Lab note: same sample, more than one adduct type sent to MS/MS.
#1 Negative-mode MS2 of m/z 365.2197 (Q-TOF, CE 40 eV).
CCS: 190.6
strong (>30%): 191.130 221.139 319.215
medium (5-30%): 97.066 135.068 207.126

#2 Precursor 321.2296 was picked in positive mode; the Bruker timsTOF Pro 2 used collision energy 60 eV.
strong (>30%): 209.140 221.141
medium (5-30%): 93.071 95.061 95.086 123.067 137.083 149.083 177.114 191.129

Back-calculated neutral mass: 320.2215 from 365.2197 as [M+HCOO]-, 320.2223 from 321.2296 as [M+H]+.
- Formula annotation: C17H28N4O2
- What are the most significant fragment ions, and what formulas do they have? from the [M+HCOO]- precursor, 319.215 C17H27N4O2-; 221.139 C11H17N4O-; 207.126 C10H15N4O-; 191.130 C10H15N4-; 135.068 C6H7N4-
- Structure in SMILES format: C1CCC(CO)CN1c1cc(NCC2(O)CCCCC2)ncn1
- Name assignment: 1-[({6-[3-(hydroxymethyl)piperidin-1-yl]pyrimidin-4-yl}amino)methyl]cyclohexan-1-ol
